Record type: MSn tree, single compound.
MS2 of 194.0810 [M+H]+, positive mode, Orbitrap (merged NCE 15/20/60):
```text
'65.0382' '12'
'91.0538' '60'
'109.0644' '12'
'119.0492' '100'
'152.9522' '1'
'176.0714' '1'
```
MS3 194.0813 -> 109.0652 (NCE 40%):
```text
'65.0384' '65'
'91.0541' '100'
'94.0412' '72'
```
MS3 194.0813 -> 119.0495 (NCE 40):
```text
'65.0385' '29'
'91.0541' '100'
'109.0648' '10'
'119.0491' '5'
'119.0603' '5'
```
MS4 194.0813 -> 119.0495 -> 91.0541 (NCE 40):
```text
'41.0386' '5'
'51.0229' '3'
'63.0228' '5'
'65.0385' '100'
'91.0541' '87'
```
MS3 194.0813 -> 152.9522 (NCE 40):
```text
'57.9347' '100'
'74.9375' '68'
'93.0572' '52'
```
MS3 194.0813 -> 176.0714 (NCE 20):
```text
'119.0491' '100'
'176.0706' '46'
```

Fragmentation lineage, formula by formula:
C10H12NO3+ -(C2H5NO2)-> C8H7O+ -(CO)-> C7H7+
C10H12NO3+ -(H2O)-> C10H10NO2+
- Formula: C10H11NO3
- Top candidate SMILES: C(=O)(NCC(=O)O)c1ccc(C)cc1
- Which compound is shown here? 4-Methylhippuric acid
